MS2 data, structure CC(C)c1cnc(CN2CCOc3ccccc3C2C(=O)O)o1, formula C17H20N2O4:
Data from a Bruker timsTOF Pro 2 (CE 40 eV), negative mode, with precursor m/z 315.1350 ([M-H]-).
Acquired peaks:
124.0765: 1.00, 106.0657: 0.41, 122.0605: 0.17, 97.0648: 0.10, 108.0439: 0.09, 80.0493: 0.09, 82.0288: 0.06, 109.0525: 0.04, 95.0501: 0.03, 83.0494: 0.03, 107.0497: 0.02, 93.0330: 0.02
CCS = 188.9
